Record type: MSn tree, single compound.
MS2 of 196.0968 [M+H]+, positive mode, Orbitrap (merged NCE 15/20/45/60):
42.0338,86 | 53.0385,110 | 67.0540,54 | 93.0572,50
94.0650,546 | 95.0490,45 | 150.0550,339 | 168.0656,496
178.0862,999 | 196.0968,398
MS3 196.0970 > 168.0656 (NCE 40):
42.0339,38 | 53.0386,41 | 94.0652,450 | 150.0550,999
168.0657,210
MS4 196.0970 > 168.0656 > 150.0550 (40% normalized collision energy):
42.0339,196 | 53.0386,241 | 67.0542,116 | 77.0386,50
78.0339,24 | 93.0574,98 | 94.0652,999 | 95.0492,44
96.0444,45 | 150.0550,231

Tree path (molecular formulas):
C10H14NO3+ -(C2H4)-> C8H10NO3+ -(H2O)-> C8H8NO2+
Molecular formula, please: C10H13NO3. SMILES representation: C(=O)(O)c1c(C)cc(C)n(CC)c1=O.
